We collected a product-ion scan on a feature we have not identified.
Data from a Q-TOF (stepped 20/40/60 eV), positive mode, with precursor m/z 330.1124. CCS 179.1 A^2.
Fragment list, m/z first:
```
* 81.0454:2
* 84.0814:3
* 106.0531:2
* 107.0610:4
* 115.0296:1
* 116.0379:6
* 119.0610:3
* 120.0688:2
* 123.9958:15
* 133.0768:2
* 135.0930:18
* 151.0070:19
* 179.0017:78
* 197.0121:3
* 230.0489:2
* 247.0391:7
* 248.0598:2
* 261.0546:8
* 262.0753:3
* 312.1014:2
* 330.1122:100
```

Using [M+H]+, the arithmetic 330.1124 - 1.0073 gives 329.1051 Da for M.
10 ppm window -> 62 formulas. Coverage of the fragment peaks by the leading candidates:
C11H13F2N7O3 +1.0 ppm, 100%
C16H16ClN5O +2.4 ppm, 98%
C14H21ClN3O2P -2.6 ppm, 95%
C15H16N5O2P +2.9 ppm, 98%
Explained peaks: C16H16ClN5O ties C11H13F2N7O3. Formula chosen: C16H16ClN5O (+2.4 ppm, RDBE 11).
Annotated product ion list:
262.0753 C13H13ClN3O+, loss of C3H4N2
179.0017 C8H4ClN2O+, loss of C8H13N3
151.0070 C7H4ClN2+, loss of C9H13N3O
107.0610 C6H7N2+, loss of C10H10ClN3O
84.0814 C5H10N+, loss of C11H7ClN4O; tetrahydropyridinium (piperidine type)
Substructure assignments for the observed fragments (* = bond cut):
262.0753 *C1CCCCN1C(=O)c1cc2cc(Cl)ccn2n1
179.0017 *C(=O)c1cc2cc(Cl)ccn2n1
151.0070 *c1cc2cc(Cl)ccn2n1
107.0610 *CCC(*)c1ncc[nH]1
The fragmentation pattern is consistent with O=C(c1cc2cc(Cl)ccn2n1)N1CCCCC1c1ncc[nH]1, formula C16H16ClN5O.
